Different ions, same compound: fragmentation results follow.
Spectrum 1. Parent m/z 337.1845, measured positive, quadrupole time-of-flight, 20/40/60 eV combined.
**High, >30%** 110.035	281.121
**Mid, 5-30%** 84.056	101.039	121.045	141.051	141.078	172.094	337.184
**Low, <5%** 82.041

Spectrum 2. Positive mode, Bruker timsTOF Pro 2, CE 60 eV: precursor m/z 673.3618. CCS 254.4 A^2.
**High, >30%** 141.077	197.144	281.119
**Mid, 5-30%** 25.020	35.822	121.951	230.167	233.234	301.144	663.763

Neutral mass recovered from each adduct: 336.1772 from 337.1845 as [M+H]+; 336.1773 from 673.3618 as [2M+H]+.
{"formula": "C17H22F2N4O", "fragments": "from the [M+H]+ precursor, 281.121 C13H15F2N4O+, 141.051 C8H7F2+, 121.045 C8H6F+, 110.035 C4H4N3O+, 101.039 C8H5+", "smiles": "CC(c1cc(F)ccc1F)N(C)C(=O)Nc1cnn(C(C)(C)C)c1"}
